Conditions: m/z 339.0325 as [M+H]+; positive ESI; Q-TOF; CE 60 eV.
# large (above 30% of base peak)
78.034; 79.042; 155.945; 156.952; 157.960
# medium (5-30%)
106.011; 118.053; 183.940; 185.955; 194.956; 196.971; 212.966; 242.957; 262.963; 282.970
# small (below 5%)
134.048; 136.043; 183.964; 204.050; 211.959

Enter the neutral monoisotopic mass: 338.0242. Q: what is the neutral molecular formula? C12H14BrF3N2O. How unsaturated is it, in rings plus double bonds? 5. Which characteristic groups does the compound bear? amide; pyridine; trifluoromethyl; aryl bromide. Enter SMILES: CC(C)(C)N(CC(F)(F)F)C(=O)c1cncc(Br)c1. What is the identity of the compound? 5-bromo-N-tert-butyl-N-(2,2,2-trifluoroethyl)pyridine-3-carboxamide.
